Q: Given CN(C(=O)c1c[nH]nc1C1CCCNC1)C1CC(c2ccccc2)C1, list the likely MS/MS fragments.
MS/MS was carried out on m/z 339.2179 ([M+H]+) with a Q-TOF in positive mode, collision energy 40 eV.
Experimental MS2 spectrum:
strong (>30%): 133.0761 178.0977
medium (5-30%): 131.0856 149.0712 150.0671 150.1029 160.0871 161.0710
